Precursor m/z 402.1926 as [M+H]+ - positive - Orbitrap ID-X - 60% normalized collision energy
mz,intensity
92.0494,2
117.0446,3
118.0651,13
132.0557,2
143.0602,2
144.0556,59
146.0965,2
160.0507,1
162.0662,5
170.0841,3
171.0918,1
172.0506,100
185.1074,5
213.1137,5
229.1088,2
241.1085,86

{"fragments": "241.1085 C13H13N4O+, 213.1137 C12H13N4+, 118.0651 C8H8N+", "formula": "C23H23N5O2", "rdbe": "15", "smiles": "CCCc1nnc2c(=O)n(CC(=O)N3CCCc4ccccc43)c3ccccc3n12"}
